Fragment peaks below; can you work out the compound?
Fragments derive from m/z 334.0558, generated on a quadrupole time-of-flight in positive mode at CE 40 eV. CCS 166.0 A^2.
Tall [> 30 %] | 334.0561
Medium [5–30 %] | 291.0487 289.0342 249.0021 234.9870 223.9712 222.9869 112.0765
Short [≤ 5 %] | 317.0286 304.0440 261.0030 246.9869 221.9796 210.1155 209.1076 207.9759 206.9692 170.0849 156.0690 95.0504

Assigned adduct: [M+H]+. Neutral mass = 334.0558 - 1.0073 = 333.0485 Da.
The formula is C15H16BrN3O (+2.6 ppm, RDBE 9).
Candidate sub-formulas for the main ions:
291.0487 C14H16BrN2+, loss of isocyanic acid (CHNO)
289.0342 C14H14BrN2+, loss of formamide (or NH3 + CO) (CH3NO)
249.0021 C11H10BrN2+, loss of C4H7NO
234.9870 C10H8BrN2+, loss of C5H9NO
222.9869 C9H8BrN2+, loss of C6H9NO
207.9759 C9H7BrN+, loss of C6H10N2O
112.0765 C6H10NO+, loss of C9H7BrN2
The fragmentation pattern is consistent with NC(=O)C1CCCN(c2ccnc3cc(Br)ccc23)C1, formula C15H16BrN3O.
Isomeric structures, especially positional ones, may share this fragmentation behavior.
